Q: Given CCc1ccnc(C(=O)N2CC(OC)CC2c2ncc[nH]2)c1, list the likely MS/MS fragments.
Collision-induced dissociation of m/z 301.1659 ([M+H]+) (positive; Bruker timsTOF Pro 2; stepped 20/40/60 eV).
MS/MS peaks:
119.0606   100 = C7H7N2+
106.0652   49 = C7H8N+
301.1666   28 = C16H21N4O2+
207.1133   15 = C11H15N2O2+
189.1027   14 = C11H13N2O+
78.0338   8 = C5H4N+
79.0538   8
77.0381   7 = C6H5+
151.0870   5 = C8H11N2O+
134.0603   5 = C8H8NO+
269.1404   3 = C15H17N4O+
